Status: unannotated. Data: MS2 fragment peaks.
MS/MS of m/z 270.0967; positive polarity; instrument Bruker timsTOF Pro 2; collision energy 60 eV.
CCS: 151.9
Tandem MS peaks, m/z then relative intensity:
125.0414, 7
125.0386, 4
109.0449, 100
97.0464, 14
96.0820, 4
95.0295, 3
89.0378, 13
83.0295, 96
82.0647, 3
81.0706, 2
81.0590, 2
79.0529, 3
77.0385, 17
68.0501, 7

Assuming [M+H-H2O]+, what neutral mass results? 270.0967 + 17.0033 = 287.1000 Da.
Accurate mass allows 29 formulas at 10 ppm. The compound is C13H18FNO3S (+2.9 ppm, 5 rings plus double bonds).
The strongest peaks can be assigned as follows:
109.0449 C7H6F+, loss of C6H11NO2S; fluorobenzyl
97.0464 C6H6F+, loss of C7H11NO2S
96.0820 C6H10N+, loss of C7H7FO2S
89.0378 C7H5+, loss of C6H12FNO2S
77.0385 C6H5+, loss of C7H12FNO2S; phenyl
68.0501 C4H6N+, loss of C9H11FO2S
Interpreted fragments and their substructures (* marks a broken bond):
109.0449 *c1ccc(C)cc1F
97.0464 *c1ccc(*)c(F)c1
89.0378 *c1ccc(C)cc1*
So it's Cc1ccc(S(=O)(=O)NCCC2CCCO2)c(F)c1, which fits C13H18FNO3S.
